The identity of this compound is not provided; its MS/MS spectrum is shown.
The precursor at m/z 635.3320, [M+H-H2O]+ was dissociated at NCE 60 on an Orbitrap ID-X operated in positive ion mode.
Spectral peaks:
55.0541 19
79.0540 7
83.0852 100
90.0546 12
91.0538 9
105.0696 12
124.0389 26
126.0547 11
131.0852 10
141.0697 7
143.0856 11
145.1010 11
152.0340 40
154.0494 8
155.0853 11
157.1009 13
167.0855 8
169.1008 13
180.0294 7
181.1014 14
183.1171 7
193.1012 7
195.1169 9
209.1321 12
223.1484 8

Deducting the [M+H-H2O]+ adduct from the precursor gives 635.3320 + 17.0033 = 652.3353 Da.
Even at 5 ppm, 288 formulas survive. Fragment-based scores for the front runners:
C30H55ClFN4O4PS -0.2 ppm, 100%
C31H49ClN6O7 +0.2 ppm, 100%
C30H49N6O8P +0.5 ppm, 100%
C36H48N2O9 -1.1 ppm, 100%
Candidate C36H48N2O9 preferred (-1.1 ppm, RDBE 14); candidates such as C31H49ClN6O7 achieve the same coverage only with more heteroatom kinds.
Diagnostic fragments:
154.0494 C7H8NO3+, loss of C29H39NO5
126.0547 C6H8NO2+, loss of C30H39NO6
124.0389 C6H6NO2+, loss of C30H41NO6
91.0538 C7H7+, loss of C29H40N2O8
90.0546 C3H8NO2+, loss of C33H39NO6
83.0852 C6H11+, loss of C30H36N2O8
79.0540 C6H7+, loss of C30H40N2O8
55.0541 C4H7+, loss of C32H40N2O8
Rough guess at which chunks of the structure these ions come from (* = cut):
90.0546 *NC(C)C(=O)O*
83.0852 *C1CCCCC1
The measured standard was Hydroxymycotrienin A (C36H48N2O9), SMILES COC1C=CC=CC=CCC(OC(=O)C(C)NC(=O)C2CCCCC2)C(C)C(O)C(C)=CCCC2=C(O)C(=O)C=C(NC(=O)C1)C2=O.
